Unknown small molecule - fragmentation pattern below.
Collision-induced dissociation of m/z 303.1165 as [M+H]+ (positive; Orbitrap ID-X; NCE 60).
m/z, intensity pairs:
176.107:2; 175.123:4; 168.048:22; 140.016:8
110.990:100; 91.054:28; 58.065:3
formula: C16H18N2O2S
smiles: O=C(Cc1ccccc1)NCCCNC(=O)c1cccs1
